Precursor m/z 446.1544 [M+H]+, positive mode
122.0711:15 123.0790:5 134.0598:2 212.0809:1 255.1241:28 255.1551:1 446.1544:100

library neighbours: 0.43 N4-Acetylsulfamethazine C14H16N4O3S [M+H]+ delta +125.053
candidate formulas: C20H18F3N7O2 (-0.6 ppm), C15H24FN9O2S2 (-1.6 ppm), C14H28F5N3O3S2 (-4.7 ppm); 116 CHNOPSFCl formulas within 5 ppm
formula: C20H18F3N7O2
fragments: 255.1241 C14H15N4O+; 122.0711 C6H8N3+
smiles: CNCc1cc(Oc2ccc3c(ccn3C(=O)Nc3cc(C(F)(F)F)n(C)n3)c2)ncn1
name: Acrizanib
instrument: Orbitrap ID-X
collision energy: NCE 20%
